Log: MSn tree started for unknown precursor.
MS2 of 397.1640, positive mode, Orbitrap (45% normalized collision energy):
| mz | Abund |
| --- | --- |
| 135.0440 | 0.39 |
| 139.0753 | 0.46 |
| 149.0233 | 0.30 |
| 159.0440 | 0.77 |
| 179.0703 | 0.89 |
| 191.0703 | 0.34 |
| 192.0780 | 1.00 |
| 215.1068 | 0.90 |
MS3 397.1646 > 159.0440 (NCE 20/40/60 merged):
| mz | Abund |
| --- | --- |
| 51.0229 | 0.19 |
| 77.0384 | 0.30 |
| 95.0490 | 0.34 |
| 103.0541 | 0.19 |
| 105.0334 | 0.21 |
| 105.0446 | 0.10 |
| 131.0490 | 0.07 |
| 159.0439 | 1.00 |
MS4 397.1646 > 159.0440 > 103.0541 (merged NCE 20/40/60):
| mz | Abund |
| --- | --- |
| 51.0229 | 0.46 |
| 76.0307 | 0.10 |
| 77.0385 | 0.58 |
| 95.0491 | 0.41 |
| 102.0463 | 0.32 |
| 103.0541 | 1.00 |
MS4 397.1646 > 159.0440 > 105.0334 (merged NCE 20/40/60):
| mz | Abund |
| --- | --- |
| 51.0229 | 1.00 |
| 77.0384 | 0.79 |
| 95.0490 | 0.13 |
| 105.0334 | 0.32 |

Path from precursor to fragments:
C23H25O6+ -(C13H18O4)-> C10H7O2+ -(C2O2)-> C8H7+
C23H25O6+ -(C13H18O4)-> C10H7O2+ -(C3H2O)-> C7H5O+
Question: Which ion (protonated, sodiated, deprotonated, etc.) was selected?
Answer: [M+H]+
Question: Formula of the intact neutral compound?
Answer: C23H24O6
Question: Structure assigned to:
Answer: Dihydrorotenone
Question: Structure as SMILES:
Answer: COc1cc2c(cc1OC)C1C(=O)c3ccc4c(c3OC1CO2)CC(C(C)C)O4
